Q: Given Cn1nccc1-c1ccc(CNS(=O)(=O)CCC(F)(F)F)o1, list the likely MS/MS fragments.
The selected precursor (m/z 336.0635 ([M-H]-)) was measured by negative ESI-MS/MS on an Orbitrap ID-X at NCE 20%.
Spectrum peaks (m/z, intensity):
m/e, Int., Annotation
240.0439, 999, C9H10N3O3S-
63.9619, 116, O2S-
64.9697, 79, HO2S-
82.9603, 52, 
336.0629, 23, C12H13F3N3O3S-
